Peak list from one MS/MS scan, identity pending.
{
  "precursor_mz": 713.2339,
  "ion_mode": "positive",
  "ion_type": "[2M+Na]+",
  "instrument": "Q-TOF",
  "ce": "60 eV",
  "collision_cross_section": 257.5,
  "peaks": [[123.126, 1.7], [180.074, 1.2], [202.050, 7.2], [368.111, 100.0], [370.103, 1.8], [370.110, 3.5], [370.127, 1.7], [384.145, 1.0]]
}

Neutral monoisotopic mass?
345.1210
Which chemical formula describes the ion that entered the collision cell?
C32H42F4N2NaO6S2+
Determine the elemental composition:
C16H21F2NO3S
In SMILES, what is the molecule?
O=S(=O)(CC1CCCCO1)NC1CCCc2c(F)cc(F)cc21
Compound:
N-[(1S)-5,7-difluoro-1,2,3,4-tetrahydronaphthalen-1-yl]-1-(oxan-2-yl)methanesulfonamide
